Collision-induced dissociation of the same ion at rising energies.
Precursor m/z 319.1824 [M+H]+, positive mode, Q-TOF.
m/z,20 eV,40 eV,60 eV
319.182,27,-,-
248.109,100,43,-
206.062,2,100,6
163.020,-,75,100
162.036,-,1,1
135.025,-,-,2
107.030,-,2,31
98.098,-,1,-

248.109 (C14H15FNO2+) rules the low-energy spectrum, and 163.020 (C9H4FO2+) rules the high-energy one.
{"formula": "C18H23FN2O2", "smiles": "N(CCC)(CCN1CCCC1)C(=O)c1cc2cccc(F)c2o1"}
